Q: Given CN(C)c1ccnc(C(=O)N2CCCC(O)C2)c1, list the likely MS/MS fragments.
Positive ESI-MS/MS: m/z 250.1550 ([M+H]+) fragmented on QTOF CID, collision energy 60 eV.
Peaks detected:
Major [30-100%]: 79.042, 95.061, 105.045, 106.053, 121.077. Moderate [5-30%]: 77.040, 78.034, 80.038, 80.050, 81.058, 91.030, 92.050, 93.058, 94.066, 104.050, 119.061.
Ion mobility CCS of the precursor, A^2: 157.3
